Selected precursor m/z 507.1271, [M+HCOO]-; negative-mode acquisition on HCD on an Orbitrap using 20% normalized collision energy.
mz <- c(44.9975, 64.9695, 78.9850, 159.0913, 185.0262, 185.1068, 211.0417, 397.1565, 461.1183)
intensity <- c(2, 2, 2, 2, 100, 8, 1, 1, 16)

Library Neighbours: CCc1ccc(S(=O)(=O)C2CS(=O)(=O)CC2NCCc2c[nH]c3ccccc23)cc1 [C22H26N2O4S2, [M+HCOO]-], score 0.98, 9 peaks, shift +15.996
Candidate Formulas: C22H24ClFN4O2S (-0.8 ppm), C22H26N2O5S2 (+1.3 ppm), C12H24F2N8O5S2 (+2.1 ppm), C27H21ClF2N2O (-4.7 ppm), C12H16F6N10O3 (-4.8 ppm); 171 CHNOPSFCl formulas within 5 ppm
Formula: C22H26N2O5S2
Smiles: N(CCc1c[nH]c2ccccc12)C1CS(=O)(=O)CC1S(=O)(=O)c1ccc(OC)c(C)c1
